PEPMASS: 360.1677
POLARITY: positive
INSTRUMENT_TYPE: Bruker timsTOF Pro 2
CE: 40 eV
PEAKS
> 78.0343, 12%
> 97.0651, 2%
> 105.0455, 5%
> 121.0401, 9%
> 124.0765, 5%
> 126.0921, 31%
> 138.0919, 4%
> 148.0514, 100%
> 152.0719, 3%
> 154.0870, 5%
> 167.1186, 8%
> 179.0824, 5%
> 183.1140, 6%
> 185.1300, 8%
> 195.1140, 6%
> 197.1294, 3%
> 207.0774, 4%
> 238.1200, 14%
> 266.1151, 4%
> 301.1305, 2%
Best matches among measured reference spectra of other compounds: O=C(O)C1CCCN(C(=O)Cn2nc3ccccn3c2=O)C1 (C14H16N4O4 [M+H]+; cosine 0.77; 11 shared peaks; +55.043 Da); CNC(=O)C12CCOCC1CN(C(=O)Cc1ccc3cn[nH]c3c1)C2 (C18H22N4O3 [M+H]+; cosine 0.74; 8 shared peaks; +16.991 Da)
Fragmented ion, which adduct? [M+H]+
What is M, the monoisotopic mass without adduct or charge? 359.1594
Neutral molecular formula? C17H21N5O4
What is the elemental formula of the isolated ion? C17H22N5O4+
Major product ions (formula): 185.1300 C9H17N2O2+, 167.1186 C9H15N2O+, 148.0514 C7H6N3O+, 126.0921 C7H12NO+, 78.0343 C5H4N+
Which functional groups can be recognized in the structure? amide, pyridine, pyrrolidine
Structure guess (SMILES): N1(C(=O)Cn2nc3ccccn3c2=O)CC2COCCC2(C(=O)NC)C1
